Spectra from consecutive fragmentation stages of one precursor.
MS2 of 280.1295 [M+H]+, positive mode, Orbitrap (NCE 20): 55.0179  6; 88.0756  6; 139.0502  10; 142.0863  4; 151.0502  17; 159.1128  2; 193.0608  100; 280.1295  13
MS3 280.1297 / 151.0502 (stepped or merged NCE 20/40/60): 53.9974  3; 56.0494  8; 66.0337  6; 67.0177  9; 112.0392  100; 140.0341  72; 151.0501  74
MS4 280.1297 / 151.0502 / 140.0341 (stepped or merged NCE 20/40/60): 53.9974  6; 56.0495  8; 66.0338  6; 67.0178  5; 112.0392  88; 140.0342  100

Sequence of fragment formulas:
C13H18N3O4+, minus C6H11NO2 gives C7H7N2O2+
What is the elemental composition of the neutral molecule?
C13H17N3O4
Which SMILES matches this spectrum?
c1ccnc(C(=O)NCCC(=O)N2CCOCC2)c1O
